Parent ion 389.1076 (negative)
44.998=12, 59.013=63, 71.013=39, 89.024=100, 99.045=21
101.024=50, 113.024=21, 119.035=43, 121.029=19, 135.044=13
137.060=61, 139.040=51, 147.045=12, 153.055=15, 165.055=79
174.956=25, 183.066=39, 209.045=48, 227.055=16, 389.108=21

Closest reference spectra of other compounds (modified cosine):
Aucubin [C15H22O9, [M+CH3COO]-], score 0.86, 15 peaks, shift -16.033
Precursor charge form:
[M-H]-
Neutral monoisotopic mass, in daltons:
390.1162
What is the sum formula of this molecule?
C16H22O11
Precursor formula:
C16H21O11-
Peak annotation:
165.055 C9H9O3-; 139.040 C7H7O3-; 137.060 C8H9O2-; 89.024 C3H5O3-; 59.013 C2H3O2-
Anyone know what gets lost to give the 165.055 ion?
C7H12O8
What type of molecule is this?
Terpene glycosides
NP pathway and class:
Terpenoids > Monoterpenoids > Iridoids monoterpenoids
Tentative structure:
O1C=C(C(=O)O)C2C(O)C=C(CO)C2C1OC1OC(CO)C(O)C(O)C1O
Known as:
Deacetylasperulosidic acid
Instrument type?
Orbitrap ID-X
CE:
NCE 30
